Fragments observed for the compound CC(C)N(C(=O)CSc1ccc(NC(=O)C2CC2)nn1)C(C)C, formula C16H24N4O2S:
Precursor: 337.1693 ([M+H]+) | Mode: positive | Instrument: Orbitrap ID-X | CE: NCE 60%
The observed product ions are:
above 30% of base peak	208.0538 / 168.0224 / 140.0274
5-30%	236.0488 / 69.0332 / 58.0649
below 5%	141.0115 / 102.1274
